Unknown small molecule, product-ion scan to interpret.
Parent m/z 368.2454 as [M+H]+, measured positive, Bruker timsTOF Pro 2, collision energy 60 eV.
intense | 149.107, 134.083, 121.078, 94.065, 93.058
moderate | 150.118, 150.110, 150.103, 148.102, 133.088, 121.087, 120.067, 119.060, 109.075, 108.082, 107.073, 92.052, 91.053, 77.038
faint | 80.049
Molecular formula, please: C21H29N5O. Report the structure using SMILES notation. CCN(C)c1ccc(CN2CCC(C(=O)Nc3ccc(C)cn3)CC2)cn1.
